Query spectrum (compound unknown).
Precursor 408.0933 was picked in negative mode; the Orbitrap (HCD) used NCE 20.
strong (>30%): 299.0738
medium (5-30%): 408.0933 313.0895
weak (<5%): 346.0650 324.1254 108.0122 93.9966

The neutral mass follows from [M-H]- as 408.0933 + 1.0073 = 409.1006 Da.
92 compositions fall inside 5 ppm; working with C17H17F2N5O3S (-3.5 ppm; RDBE 11).
Explained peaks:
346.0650 C16H13FN3O3S-, loss of CH3FN2
313.0895 C16H11F2N4O-, loss of CH5NO2S
108.0122 C2H6NO2S-, loss of C15H10F2N4O
93.9966 CH4NO2S-, loss of C16H12F2N4O
Possible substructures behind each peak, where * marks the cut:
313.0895 *CC(C)(N=C(*)N)c1cc(NC(=O)c2ccc(F)cn2)ccc1F
108.0122 *CS(=O)(=O)N(*)C
93.9966 *N(C)S(*)(=O)=O
Verdict: Verubecestat, formula C17H17F2N5O3S, SMILES CN1C(N)=NC(C)(c2cc(NC(=O)c3ccc(F)cn3)ccc2F)CS1(=O)=O.
Any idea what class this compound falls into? Benzene and substituted derivatives / Anilides
